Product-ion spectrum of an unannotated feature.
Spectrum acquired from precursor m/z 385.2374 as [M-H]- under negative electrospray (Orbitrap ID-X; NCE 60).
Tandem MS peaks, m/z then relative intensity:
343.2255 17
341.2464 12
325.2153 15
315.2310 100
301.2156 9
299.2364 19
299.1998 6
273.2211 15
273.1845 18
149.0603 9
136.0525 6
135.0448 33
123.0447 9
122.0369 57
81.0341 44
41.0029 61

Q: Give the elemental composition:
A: C24H34O4
Q: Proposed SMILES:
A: C(CCCCCCCc1cc(O)cc(O)c1)CCCCc1cc(O)cc(O)c1
Q: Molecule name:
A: 5-[12-(3,5-Dihydroxyphenyl)dodecyl]benzene-1,3-diol
